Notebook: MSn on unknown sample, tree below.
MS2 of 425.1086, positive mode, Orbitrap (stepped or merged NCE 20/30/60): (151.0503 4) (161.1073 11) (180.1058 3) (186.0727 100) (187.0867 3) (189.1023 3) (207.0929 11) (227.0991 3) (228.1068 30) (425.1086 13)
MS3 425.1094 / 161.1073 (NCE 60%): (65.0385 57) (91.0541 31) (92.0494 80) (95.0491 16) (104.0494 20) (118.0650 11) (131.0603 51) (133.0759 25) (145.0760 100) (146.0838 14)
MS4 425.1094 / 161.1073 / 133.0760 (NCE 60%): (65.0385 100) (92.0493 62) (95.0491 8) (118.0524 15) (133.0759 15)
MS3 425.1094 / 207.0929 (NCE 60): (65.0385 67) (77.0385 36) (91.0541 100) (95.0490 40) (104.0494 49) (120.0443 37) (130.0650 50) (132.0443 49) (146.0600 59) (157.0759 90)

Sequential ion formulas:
C18H19F2N4O4S+, minus C8H6F2N2O4S gives C10H13N2+, minus C2H4 gives C8H9N2+
C18H19F2N4O4S+, minus C7H7FN2O3S gives C11H12FN2O+
Which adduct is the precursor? [M+H]+. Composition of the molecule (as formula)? C18H18F2N4O4S. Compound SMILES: O=c1[nH]c2ccc(S(=O)(=O)N3CCN(c4ccccc4OC(F)F)CC3)cc2[nH]1.
